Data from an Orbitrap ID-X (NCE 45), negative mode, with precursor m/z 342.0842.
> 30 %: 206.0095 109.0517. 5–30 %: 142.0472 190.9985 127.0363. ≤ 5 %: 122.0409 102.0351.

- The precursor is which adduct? [M-H]-
- Formula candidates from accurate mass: C13H15F2N5O2S (+0.1 ppm), C13H21ClF2NO3P (-0.3 ppm), C11H9F4N9 (-0.7 ppm), C16H17N5S2 (-3.1 ppm), C9H19Cl2N7O3 (-3.4 ppm); 39 CHNOPSFCl formulas within 5 ppm
- MolecularFormula: C13H15F2N5O2S
- Write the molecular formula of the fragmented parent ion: C13H14F2N5O2S-
- Report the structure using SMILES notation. c1ccc(S(=O)(=O)N2CCN(c3ncn[nH]3)CC2)cc1C(F)F
